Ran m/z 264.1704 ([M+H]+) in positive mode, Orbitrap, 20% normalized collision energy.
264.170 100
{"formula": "C14H21N3O2", "precursor_ion": "C14H22N3O2+"}
